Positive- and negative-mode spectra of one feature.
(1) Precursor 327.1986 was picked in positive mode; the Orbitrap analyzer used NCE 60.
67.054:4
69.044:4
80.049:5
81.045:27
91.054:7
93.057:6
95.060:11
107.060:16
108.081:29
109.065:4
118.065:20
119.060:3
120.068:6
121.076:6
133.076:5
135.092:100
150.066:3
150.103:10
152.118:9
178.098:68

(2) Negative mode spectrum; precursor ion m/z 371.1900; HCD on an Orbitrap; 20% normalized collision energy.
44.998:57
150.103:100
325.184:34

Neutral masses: 326.1913 from 327.1986 as [M+H]+; 326.1918 from 371.1900 as [M+HCOO]-.
- Which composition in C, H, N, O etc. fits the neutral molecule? C16H24F2N4O
- Peak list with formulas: from the [M+HCOO]- precursor, 325.184 C16H23F2N4O-; 150.103 C8H12N3-
- 2D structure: O=C(NCC1CCCCC1(F)F)N1CCC(c2cnc[nH]2)CC1
